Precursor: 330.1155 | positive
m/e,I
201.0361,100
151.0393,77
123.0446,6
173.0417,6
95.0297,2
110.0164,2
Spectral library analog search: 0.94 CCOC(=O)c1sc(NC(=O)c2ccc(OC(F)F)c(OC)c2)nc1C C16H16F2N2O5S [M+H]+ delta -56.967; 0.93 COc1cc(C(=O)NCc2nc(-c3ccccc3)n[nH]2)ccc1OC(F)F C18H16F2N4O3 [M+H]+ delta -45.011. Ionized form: [M+H]+. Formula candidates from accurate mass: C12H18F3NO6 (-1.2 ppm), C15H17F2NO5 (+2.3 ppm), C15H21Cl2N3O (+6.2 ppm), C14H18F2N3O2P (-6.8 ppm), C9H24N5O2PS2 (-8.1 ppm); 57 CHNOPSFCl formulas within 10 ppm. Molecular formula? C15H17F2NO5. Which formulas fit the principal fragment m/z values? 201.0361 C9H7F2O3+; 173.0417 C8H7F2O2+; 151.0393 C8H7O3+; 123.0446 C7H7O2+. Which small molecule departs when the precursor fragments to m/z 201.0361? C6H11NO2. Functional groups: carboxylic acid, amide, methoxy, benzene ring, piperidine. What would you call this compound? 1-[4-(difluoromethoxy)-3-methoxybenzoyl]piperidine-4-carboxylic acid. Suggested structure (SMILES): COc1cc(C(=O)N2CCC(C(=O)O)CC2)ccc1OC(F)F. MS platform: Bruker timsTOF Pro 2. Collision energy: 40 eV. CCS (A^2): 175.1.
